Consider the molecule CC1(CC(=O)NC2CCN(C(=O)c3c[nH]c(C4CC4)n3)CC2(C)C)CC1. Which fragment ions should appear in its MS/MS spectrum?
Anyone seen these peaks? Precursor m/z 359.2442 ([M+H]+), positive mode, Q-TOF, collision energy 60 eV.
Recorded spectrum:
|Peak m/z|RA|label|
|-----|-----|-----|
|80.0507|15|C5H6N+|
|83.0867|4|C6H11+|
|107.0249|13|C5H3N2O+|
|107.0613|29|C6H7N2+|
|112.1131|11|C7H14N+|
|135.0561|100|C7H7N2O+|
